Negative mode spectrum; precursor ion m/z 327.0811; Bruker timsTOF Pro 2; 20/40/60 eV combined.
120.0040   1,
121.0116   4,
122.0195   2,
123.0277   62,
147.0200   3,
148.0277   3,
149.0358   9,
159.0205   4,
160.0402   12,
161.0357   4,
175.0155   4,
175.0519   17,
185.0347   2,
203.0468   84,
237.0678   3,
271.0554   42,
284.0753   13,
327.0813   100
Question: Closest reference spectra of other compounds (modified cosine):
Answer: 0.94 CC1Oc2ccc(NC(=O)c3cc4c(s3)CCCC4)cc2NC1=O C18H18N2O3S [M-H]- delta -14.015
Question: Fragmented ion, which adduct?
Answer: [M-H]-
Question: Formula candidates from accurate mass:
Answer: C17H16N2O3S (+0.6 ppm), C11H22Cl2N4OS (-2.3 ppm), C12H11F3N6O2 (-3.6 ppm), C10H19ClFN4O3P (+5.0 ppm); 78 CHNOPSFCl formulas within 10 ppm
Question: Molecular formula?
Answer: C17H16N2O3S
Question: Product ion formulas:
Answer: 284.0753 C16H14NO2S-; 271.0554 C14H11N2O2S-; 203.0468 C10H7N2O3-; 175.0519 C9H7N2O2-; 123.0277 C7H7S-
Question: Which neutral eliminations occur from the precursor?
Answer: CHNO (isocyanic acid) to 284.0753
Question: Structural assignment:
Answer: CC1Oc2ccc(NC(=O)c3cc4c(s3)CCC4)cc2NC1=O
